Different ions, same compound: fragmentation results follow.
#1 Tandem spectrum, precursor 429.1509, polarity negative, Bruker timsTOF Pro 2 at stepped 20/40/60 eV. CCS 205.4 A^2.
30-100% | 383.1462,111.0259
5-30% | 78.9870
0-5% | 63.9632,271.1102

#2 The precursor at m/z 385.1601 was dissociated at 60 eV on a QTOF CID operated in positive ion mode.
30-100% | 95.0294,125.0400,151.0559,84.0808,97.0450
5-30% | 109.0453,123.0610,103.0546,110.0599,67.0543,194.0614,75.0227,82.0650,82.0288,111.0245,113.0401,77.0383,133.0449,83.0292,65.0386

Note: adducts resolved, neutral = 384.1527 from 429.1509 as [M+HCOO]-; 384.1528 from 385.1601 as [M+H]+.
1. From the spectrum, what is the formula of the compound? C18H25FN2O4S
2. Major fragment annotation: from the [M+H]+ precursor, 151.0559 C9H8FO+; 125.0400 C7H6FO+; 97.0450 C6H6F+; 95.0294 C6H4F+; 84.0808 C5H10N+
3. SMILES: CS(=O)(=O)CC1(CNC(=O)N2CCC(Oc3ccc(F)cc3)CC2)CC1
4. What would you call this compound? 4-(4-fluorophenoxy)-N-{[1-(methanesulfonylmethyl)cyclopropyl]methyl}piperidine-1-carboxamide
